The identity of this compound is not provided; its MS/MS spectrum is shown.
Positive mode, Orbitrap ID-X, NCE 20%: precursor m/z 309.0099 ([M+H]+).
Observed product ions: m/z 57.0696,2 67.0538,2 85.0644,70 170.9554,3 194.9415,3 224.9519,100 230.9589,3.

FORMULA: C9H13IN2O2
SMILES: OCc1cn(C2CCCCO2)nc1I
